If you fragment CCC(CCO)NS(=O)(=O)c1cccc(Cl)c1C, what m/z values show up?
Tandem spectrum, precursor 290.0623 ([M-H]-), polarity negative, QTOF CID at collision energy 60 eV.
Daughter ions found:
STRONG [30-100%]: 77.9660 [NO2S-], 78.9737 [HNO2S-]
MEDIUM [5-30%]: 63.9632 [O2S-], 64.9707 [HO2S-], 103.0431, 203.9901 [C7H7ClNO2S-], 83.0508 [C5H7O-], 79.9813 [H2NO2S-]
WEAK [0-5%]: 140.0285, 141.0119, 203.9948, 125.0142
CCS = 159.8
